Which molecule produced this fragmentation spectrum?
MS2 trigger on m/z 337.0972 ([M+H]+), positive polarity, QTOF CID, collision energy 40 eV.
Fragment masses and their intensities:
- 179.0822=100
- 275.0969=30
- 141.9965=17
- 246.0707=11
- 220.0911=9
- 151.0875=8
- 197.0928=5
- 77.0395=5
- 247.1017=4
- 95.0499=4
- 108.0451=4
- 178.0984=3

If [M+H]+ is correct, the neutral compound is 337.0972 - 1.0073 = 336.0899 Da.
formula_candidates=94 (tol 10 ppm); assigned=C14H16N4O4S; error=+2.1 ppm; rdbe=9
Here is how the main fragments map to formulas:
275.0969 C13H15N4OS+, loss of CH2O3
247.1017 C12H15N4S+, loss of C2H2O4
179.0822 C9H11N2O2+, loss of C5H6N2O2S
151.0875 C8H11N2O+, loss of C6H6N2O3S
141.9965 C5H4NO2S+, loss of C9H13N3O2
Q: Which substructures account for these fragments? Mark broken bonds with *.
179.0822 *C(=O)c1c(CC)c(CC)n[nH]c1=O
151.0875 *c1c(CC)c(CC)n[nH]c1=O
141.9965 *Cc1nc(C(=O)O)cs1
Candidate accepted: CCc1n[nH]c(=O)c(C(=O)NCc2nc(C(=O)O)cs2)c1CC, C14H16N4O4S.
